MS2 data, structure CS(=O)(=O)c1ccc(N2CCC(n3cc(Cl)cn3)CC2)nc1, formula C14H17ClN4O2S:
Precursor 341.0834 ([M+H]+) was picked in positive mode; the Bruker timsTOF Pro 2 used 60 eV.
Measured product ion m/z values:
> 30 %: m/z 106.0536; 185.0387
5–30 %: m/z 78.0349; 83.0740; 131.0613; 132.0687; 145.0762; 156.0127; 159.0926; 160.1003; 211.0550
≤ 5 %: m/z 79.0422; 82.0656; 92.0498; 105.0457; 122.0480
